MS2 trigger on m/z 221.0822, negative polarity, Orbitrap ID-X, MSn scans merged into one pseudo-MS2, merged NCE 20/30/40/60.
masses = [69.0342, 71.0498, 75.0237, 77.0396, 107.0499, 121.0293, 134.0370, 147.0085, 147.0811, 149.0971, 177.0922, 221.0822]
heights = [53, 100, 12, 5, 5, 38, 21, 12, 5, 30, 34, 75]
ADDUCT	[M-H]-
FORMULA	C12H14O4
NAME	Monobutyl phthalate
SMILES	CCCCOC(=O)c1ccccc1C(=O)O
